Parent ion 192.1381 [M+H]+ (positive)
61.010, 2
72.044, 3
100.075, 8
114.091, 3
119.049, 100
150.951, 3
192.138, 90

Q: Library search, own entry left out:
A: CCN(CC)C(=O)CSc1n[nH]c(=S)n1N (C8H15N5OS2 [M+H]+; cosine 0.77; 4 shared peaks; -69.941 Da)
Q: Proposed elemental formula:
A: C12H17NO
Q: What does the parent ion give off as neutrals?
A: C4H11N (diethylamine) to 119.049
Q: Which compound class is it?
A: Benzene and substituted derivatives / Toluenes
Q: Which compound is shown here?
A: Diethyltoluamide
Q: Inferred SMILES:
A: c1ccc(C)cc1C(=O)N(CC)CC
Q: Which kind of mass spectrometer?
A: Orbitrap ID-X
Q: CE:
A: NCE 20%
